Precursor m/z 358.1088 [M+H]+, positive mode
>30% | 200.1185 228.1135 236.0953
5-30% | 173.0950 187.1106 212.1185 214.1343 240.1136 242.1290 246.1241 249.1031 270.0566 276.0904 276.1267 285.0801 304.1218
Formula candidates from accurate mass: C16H21Cl2N3O2 (+1.2 ppm), C14H20ClN5O2S (-3.1 ppm), C14H17ClFN5O3 (+3.2 ppm), C17H21F2NOS2 (-4.9 ppm), C22H16ClN3 (-4.9 ppm); 50 CHNOPSFCl formulas within 5 ppm. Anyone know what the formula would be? C16H21Cl2N3O2. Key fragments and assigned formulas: 304.1218 C16H19ClN3O+, 246.1241 C13H16N3O2+, 242.1290 C14H16N3O+, 240.1136 C14H14N3O+, 236.0953 C12H15ClN3+, 228.1135 C13H14N3O+, 212.1185 C13H14N3+, 200.1185 C12H14N3+. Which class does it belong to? Benzimidazoles. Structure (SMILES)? c1(CCCC(=O)O)nc2cc(N(CCCl)CCCl)ccc2n1C. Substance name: Bendamustine. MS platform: Orbitrap ID-X. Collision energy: NCE 60%.
